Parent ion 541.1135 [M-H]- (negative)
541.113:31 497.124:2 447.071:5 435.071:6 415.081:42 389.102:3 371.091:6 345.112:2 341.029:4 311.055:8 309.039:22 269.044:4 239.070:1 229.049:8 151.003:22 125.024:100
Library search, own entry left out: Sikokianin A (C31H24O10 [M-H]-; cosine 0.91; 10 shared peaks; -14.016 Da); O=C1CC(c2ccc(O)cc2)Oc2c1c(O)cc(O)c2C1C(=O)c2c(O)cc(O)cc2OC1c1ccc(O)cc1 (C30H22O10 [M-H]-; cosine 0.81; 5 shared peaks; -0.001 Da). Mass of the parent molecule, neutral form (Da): 542.1213. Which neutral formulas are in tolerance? C30H22O10 (-1.0 ppm), C29H17F3N4O4 (+1.1 ppm), C19H15F5N10O4 (+1.8 ppm), C25H16F2N10OS (+1.9 ppm), C14H29F2N6O8PS2 (+2.5 ppm); 352 CHNOPSFCl formulas within 5 ppm. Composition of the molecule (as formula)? C30H22O10. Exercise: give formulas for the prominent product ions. 435.071 C23H15O9-; 415.081 C24H15O7-; 371.091 C23H15O5-; 311.055 C17H11O6-; 309.039 C17H9O6-; 229.049 C13H9O4-; 151.003 C7H3O4-; 125.024 C6H5O3-. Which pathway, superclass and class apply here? Shikimates and Phenylpropanoids > Flavonoids > Flavanones. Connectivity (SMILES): O=C1c2c(O)cc(O)cc2OC(c2ccc(O)cc2)C1C1C(=O)c2c(O)cc(O)cc2OC1c1ccc(O)cc1. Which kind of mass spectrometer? Orbitrap ID-X. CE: NCE 20%.
